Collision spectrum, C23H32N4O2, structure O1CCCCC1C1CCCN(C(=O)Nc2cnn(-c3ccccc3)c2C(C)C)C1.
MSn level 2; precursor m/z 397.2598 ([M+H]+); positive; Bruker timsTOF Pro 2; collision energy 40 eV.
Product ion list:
> 170.155:98
> 185.107:29
> 186.067:138
> 228.115:1000
Collision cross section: 202.5
